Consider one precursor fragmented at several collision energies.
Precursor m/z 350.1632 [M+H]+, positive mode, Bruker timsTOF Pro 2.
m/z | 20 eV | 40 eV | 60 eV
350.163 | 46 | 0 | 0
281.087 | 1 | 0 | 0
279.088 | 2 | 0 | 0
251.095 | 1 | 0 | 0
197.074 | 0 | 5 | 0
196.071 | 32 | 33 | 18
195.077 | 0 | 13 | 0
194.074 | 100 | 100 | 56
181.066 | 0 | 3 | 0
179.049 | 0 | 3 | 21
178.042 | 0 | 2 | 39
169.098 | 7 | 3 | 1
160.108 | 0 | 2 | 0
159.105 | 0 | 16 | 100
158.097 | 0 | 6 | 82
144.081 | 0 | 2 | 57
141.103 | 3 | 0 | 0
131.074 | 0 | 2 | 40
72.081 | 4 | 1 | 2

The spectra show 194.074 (C11H13ClN+) as the strongest signal at low energy, with 159.105 (C11H13N+) taking its place at high energy.
Formula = C18H24ClN3O2
Smiles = Cc1c(Cl)ccc2c1N(CC(=O)NCC(=O)N1CCCC1)CCC2
